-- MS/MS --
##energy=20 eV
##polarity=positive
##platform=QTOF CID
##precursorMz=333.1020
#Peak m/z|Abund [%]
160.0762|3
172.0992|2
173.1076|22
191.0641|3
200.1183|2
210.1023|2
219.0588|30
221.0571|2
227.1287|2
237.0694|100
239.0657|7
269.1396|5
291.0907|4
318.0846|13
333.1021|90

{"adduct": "[M+H]+", "neutral_mass": "332.0943", "formula": "C15H16N4O3S", "precursor_ion": "C15H17N4O3S+", "fragments": "291.0907 C13H15N4O2S+, 237.0694 C11H13N2O2S+, 219.0588 C11H11N2OS+, 191.0641 C10H11N2S+, 173.1076 C11H13N2+", "smiles": "Cc1nc(CS(=O)(=O)c2nccn2-c2ccc(C)c(C)c2)no1"}
